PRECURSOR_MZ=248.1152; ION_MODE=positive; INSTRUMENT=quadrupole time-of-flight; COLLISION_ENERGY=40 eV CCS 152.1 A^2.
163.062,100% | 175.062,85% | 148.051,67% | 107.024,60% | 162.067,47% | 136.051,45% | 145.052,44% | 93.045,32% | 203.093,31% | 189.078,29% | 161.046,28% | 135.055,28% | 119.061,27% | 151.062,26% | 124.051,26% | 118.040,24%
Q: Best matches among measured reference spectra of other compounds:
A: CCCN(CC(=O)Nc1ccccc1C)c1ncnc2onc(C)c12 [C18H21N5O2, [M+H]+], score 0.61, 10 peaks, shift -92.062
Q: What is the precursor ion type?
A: [M+H]+
Q: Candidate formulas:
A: C9H18N3O3P (-2.6 ppm), C10H18ClN3O2 (-3.4 ppm), C11H13N5O2 (+4.0 ppm), C11H21NOS2 (+5.9 ppm), C10H17NO6 (+9.5 ppm); 11 CHNOPSFCl formulas within 10 ppm
Q: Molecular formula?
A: C11H13N5O2
Q: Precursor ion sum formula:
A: C11H14N5O2+
Q: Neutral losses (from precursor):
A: CH3NO (formamide (or NH3 + CO)) to 203.093
Q: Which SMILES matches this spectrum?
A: Cc1noc2ncnc(N(CC(N)=O)C3CC3)c12
